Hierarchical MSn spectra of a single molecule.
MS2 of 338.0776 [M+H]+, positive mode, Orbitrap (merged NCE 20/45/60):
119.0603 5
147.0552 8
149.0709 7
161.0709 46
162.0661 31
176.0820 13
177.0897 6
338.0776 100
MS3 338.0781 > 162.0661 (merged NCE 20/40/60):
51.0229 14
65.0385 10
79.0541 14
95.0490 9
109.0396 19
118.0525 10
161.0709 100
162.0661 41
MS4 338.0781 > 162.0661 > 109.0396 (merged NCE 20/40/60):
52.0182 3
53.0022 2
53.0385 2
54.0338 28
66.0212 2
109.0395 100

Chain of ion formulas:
C12H15F3N3O3S+ -(C4H7F3O2S)-> C8H8N3O+ -(C3H3N)-> C5H5N2O+
- State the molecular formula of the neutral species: C12H14F3N3O3S
- Structural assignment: Cn1nccc1-c1ccc(CNS(=O)(=O)CCC(F)(F)F)o1
